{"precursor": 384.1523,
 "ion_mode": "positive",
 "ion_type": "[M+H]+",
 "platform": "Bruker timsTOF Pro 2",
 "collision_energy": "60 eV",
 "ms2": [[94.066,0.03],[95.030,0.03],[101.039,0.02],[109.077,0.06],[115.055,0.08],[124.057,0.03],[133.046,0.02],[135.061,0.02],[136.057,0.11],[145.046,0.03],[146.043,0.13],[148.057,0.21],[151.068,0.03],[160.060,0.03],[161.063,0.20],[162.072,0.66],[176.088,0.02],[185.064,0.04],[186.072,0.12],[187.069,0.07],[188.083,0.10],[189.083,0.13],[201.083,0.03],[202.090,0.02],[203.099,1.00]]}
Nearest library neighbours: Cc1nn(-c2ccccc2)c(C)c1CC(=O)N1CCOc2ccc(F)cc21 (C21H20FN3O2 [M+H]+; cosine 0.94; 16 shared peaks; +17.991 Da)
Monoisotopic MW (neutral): 383.1445
Which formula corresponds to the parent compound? C21H19F2N3O2
Best-matching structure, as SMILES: Cc1nn(-c2ccc(F)cc2)c(C)c1CC(=O)N1CCOc2ccc(F)cc21
